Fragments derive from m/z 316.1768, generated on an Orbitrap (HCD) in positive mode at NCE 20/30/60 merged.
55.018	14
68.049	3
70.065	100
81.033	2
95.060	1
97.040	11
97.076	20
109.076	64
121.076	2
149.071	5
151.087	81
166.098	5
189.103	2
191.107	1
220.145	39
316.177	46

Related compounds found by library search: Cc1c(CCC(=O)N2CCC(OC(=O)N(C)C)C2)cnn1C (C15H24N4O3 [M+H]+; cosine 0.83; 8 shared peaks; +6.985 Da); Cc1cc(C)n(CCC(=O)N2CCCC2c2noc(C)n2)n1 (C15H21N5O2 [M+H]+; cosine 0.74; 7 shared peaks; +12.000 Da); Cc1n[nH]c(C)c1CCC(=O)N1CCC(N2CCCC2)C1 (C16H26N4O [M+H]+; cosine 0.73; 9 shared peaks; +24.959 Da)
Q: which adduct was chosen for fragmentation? [M+H]+
What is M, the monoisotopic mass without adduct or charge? 315.1695
Elemental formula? C16H21N5O2
Which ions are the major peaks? 220.145 C12H18N3O+, 151.087 C8H11N2O+, 149.071 C8H9N2O+, 109.076 C6H9N2+, 97.076 C5H9N2+, 97.040 C4H5N2O+, 70.065 C4H8N+, 55.018 C3H3O+
Substructure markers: 70.065 = pyrrolinium (proline/pyrrolidine immonium)
Structure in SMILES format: Cc1n[nH]c(C)c1CCC(=O)N1CCC(Oc2cccnn2)C1
